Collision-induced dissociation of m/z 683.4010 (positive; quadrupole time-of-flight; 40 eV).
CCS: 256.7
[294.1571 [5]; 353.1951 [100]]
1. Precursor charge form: [2M+Na]+
2. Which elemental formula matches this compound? C18H26N4O2
3. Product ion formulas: 353.1951 C18H26N4NaO2+; 294.1571 C16H21N3NaO+
4. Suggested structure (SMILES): C1CN(Cc2nc3ccccc3n2CCC)CC(O)(CC(N)=O)C1
